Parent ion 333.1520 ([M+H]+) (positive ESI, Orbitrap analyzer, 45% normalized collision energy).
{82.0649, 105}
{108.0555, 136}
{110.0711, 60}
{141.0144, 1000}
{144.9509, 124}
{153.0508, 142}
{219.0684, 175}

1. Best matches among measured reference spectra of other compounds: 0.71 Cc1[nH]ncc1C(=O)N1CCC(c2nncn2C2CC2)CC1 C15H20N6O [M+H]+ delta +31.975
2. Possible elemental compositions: C17H18F2N4O (-0.4 ppm), C16H22F2O5 (+3.6 ppm), C14H19F3N4O2 (-3.9 ppm), C10H25ClN4O6 (-4.6 ppm); 28 CHNOPSFCl formulas within 5 ppm
3. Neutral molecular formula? C17H18F2N4O
4. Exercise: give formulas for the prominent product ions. 141.0144 C7H3F2O+, 108.0555 C5H6N3+, 82.0649 C5H8N+
5. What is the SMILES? C1(c2nncn2C2CC2)CCN(C(=O)c2cc(F)cc(F)c2)CC1
